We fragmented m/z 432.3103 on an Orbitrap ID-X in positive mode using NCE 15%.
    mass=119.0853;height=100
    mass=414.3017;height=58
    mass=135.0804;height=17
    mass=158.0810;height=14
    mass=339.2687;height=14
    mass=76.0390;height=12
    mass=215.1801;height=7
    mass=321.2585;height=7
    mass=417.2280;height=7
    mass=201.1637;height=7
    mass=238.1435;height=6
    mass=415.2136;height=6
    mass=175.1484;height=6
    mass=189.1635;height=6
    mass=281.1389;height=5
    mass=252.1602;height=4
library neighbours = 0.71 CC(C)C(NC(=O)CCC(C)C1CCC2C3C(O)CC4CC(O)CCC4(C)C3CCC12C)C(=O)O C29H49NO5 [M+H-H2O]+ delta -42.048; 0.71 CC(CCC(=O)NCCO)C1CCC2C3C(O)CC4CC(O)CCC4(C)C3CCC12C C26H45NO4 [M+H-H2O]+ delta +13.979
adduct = [M+H-H2O]+
candidate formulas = C20H44N5O4P (+1.1 ppm), C26H43NO5 (-1.2 ppm), C22H39F4N5 (-1.3 ppm); 16 CHNOPSFCl formulas within 5 ppm
formula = C26H43NO5
smiles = CC(CCC(=O)NCC(=O)O)C1CCC2C3C(O)CC4CC(O)CCC4(C)C3CCC12C
reported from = Homo sapiens
